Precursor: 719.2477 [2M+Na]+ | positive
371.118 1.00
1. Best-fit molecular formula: C18H18F2N2O3
2. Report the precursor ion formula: C36H36F4N4NaO6+
3. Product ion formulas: 371.118 C18H18F2N2NaO3+
4. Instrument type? Bruker timsTOF Pro 2
5. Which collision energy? 20/40/60 eV combined
6. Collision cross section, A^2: 252.0
